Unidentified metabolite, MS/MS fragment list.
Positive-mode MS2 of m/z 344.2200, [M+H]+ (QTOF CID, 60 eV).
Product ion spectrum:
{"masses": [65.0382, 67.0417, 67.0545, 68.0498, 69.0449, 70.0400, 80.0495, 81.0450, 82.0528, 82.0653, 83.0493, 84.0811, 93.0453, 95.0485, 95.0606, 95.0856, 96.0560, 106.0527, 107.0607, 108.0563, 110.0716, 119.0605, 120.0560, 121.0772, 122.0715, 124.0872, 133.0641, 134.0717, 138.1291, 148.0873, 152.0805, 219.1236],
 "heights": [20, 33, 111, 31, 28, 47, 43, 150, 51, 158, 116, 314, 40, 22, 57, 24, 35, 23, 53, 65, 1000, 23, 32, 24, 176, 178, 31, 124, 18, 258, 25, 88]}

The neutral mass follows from [M+H]+ as 344.2200 - 1.0073 = 343.2127 Da.
For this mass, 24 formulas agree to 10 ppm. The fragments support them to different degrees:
C14H26FN7O2 -1.4 ppm, 97%
C17H25N7O +1.9 ppm, 100%
C15H30N5O2P -2.9 ppm, 97%
C14H29N7OS -7.9 ppm, 97%
C17H30FN3OS +9.8 ppm, 99%
C17H25N7O is favoured by the fragmentation data (+1.9 ppm; RDBE 9).
With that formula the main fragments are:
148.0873 C8H10N3+, loss of C9H16N4O
134.0717 C7H8N3+, loss of C10H18N4O
124.0872 C6H10N3+, loss of C11H16N4O
122.0715 C6H8N3+, loss of C11H18N4O
110.0716 C5H8N3+, loss of C12H18N4O
84.0811 C5H10N+, loss of C12H16N6O; tetrahydropyridinium (piperidine type)
83.0493 C5H7O+, loss of C12H19N7
82.0653 C5H8N+, loss of C12H18N6O
81.0450 C4H5N2+, loss of C13H21N5O
Which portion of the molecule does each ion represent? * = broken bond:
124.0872 *C(C(C)C)n1cncn1
122.0715 *C(C(C)C)n1cncn1
110.0716 *N(C)c1cccnn1
84.0811 *C1CCN(*)CC1
Structure: CC(C)C(C(=O)N1CCC(N(C)c2cccnn2)CC1)n1cncn1 (C17H25N7O).
